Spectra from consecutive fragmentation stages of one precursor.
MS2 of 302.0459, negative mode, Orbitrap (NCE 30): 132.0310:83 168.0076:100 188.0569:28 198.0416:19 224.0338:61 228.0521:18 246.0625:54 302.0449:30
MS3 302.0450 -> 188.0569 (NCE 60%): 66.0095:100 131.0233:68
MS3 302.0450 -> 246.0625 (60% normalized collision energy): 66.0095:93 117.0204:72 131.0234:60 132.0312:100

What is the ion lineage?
C10H10ClFN5O3- -(C2H4ClFO2)-> C8H6N5O-
C10H10ClFN5O3- -(ClFH2)-> C10H8N5O3-
Question: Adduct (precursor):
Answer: [M-H]-
Question: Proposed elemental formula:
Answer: C10H11ClFN5O3
Question: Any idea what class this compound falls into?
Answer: Purine 2-deoxyribonucleosides
Question: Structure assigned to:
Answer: Clofarabine
Question: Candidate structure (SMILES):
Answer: Nc1nc(Cl)nc2c1ncn2C1OC(CO)C(O)C1F
